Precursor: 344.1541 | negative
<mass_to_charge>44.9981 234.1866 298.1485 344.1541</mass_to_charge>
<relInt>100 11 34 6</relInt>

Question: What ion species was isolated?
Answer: [M+HCOO]-
Question: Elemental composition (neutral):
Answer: C15H25NO3S
Question: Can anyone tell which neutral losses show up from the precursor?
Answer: CH2O2 (formic acid from the adduct) to 298.1485
Question: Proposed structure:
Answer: CCC(NC(=O)CC1C=CS(=O)(=O)C1)C1CCCCC1
Question: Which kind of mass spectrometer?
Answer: Orbitrap ID-X
Question: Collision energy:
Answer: 15% (normalized)
